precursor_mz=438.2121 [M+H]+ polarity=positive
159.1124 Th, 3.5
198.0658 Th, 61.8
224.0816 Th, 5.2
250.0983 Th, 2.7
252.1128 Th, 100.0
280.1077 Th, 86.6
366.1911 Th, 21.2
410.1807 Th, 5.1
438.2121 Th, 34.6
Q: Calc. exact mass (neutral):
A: 437.2063
Q: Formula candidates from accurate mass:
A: C15H31N7O6S (-1.9 ppm), C21H26F3N5O2 (+2.2 ppm), C23H27N5O4 (-3.4 ppm), C13H30F3N7O4S (+3.7 ppm), C24H25F2N5O (+4.8 ppm); 60 CHNOPSFCl formulas within 5 ppm
Q: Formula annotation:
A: C23H27N5O4
Q: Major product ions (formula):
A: 410.1807 C21H24N5O4+, 366.1911 C20H24N5O2+, 280.1077 C16H14N3O2+, 252.1128 C15H14N3O+, 224.0816 C13H10N3O+, 198.0658 C11H8N3O+, 159.1124 C7H15N2O2+
Q: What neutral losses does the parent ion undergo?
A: C2H4 (ethylene) to 410.1807
Q: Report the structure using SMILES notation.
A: CCOC(=O)N1CCN(C(=O)C2CCN(c3ncnc4c3oc3ccccc34)CC2)CC1
Q: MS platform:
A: Orbitrap ID-X
Q: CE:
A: 45% (normalized)
